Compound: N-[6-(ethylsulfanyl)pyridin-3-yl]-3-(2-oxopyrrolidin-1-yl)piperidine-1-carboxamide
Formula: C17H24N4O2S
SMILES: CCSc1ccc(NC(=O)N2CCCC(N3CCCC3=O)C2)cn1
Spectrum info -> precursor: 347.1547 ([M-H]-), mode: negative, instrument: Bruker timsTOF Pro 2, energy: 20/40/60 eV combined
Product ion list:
(347.156,1000) [C17H23N4O2S-]  (318.116,134) [C15H18N4O2S-]  (274.102,231) [C14H16N3OS-]  (262.103,125) [C13H16N3OS-]  (190.057,109)  (150.997,371) [C6H3N2OS-]  (135.003,84) [C6H3N2S-]  (84.046,117) [C4H6NO-]
